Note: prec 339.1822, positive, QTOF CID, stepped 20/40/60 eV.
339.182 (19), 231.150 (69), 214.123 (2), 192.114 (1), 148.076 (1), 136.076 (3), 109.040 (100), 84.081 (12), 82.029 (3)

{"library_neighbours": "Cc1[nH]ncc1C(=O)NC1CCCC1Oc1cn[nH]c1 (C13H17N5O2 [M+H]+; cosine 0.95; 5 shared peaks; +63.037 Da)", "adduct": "[M+H]+", "formula": "C19H22N4O2", "precursor_ion": "C19H23N4O2+", "diagnostic_ions": "84.081 = tetrahydropyridinium (piperidine type)", "smiles": "COc1ccc2[nH]cc(C3CCN(C(=O)c4cn[nH]c4C)CC3)c2c1"}
